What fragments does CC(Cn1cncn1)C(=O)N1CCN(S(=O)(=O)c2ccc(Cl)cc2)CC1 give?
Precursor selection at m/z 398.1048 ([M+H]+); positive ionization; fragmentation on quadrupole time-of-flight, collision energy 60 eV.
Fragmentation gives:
69.0336 (5, C4H5O+), 75.0227 (4, C6H3+), 83.0609 (2, C4H7N2+), 86.0606 (3, C4H8NO+), 100.0751 (2, C5H10NO+), 111.0000 (100, C6H4Cl+), 112.0639 (2), 139.0064 (7), 158.9670 (3, C6H4ClOS+), 174.9620 (20, C6H4ClO2S+)
